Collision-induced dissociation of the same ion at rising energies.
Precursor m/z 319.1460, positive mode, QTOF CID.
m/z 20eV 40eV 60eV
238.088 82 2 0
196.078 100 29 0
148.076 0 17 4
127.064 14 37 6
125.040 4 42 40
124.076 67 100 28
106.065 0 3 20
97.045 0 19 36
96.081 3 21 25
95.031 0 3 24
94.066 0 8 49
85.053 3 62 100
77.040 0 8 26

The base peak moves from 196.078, C10H11FNO2+, at the lowest energy to 85.053, C4H7NO+, at the highest.
1. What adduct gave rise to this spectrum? [M+H]+
2. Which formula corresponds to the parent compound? C17H19FN2O3
3. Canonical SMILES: Cn1cccc1C1COCCN1C(=O)COc1ccccc1F
